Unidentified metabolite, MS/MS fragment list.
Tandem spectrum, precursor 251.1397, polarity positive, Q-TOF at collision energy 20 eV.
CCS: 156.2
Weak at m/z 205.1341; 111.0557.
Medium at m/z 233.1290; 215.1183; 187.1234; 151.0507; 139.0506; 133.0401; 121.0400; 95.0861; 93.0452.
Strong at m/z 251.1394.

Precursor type [M+H]+; M(neutral) = 251.1397 - 1.0073 = 250.1324 Da.
At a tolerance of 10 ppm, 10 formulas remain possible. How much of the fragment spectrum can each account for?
C13H18N2O3 +2.7 ppm, 93%
C7H19N6O2P +6.8 ppm, 15%
C11H15FN6 -7.2 ppm, 26%
Result: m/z 139.0506 explained (C6H7N2O2+, C13H18N2O3); not explained (C11H15FN6).
On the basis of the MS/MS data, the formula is C13H18N2O3 (+2.7 ppm; 6 rings and double bonds).
Subformula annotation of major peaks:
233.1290 C13H17N2O2+, loss of water (H2O)
215.1183 C13H15N2O+, loss of two waters (H4O2)
187.1234 C12H15N2+, loss of CH4O3
151.0507 C7H7N2O2+, loss of C6H12O
139.0506 C6H7N2O2+, loss of C7H12O
133.0401 C7H5N2O+, loss of C6H14O2
121.0400 C6H5N2O+, loss of C7H14O2
95.0861 C7H11+, loss of C6H8N2O3
93.0452 C5H5N2+, loss of C8H14O3
Likely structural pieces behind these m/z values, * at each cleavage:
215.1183 *CCC1(CNc2cccc(C(*)=O)n2)CCC1
187.1234 *CCC1(CNc2cccc(*)n2)CCC1
151.0507 *CNc1cccc(C(=O)O)n1
139.0506 *Nc1cccc(C(=O)O)n1
Conclusion: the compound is O=C(O)c1cccc(NCC2(CCO)CCC2)n1, formula C13H18N2O3.
